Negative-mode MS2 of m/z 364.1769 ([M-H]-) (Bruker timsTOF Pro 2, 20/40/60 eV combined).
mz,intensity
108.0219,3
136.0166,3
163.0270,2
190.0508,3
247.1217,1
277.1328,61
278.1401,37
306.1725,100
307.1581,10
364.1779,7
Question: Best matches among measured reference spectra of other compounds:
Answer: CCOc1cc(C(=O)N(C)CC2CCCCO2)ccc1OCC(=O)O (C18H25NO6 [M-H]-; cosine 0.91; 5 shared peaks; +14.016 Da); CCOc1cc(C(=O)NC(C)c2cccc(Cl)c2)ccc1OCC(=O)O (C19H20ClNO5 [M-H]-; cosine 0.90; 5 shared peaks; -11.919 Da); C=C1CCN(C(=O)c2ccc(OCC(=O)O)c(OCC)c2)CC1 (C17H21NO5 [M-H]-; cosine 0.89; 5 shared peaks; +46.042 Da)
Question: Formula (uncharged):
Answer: C19H27NO6
Question: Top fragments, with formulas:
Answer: 307.1581 C17H23O5-; 306.1725 C17H24NO4-; 278.1401 C15H20NO4-; 277.1328 C15H19NO4-; 136.0166 C7H4O3-
Question: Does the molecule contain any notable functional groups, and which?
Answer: carboxylic acid; amide; benzene ring; morpholine
Question: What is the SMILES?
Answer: CC(C)CC1COCCN1C(=O)c1ccc(OCC(=O)O)c(OCC)c1
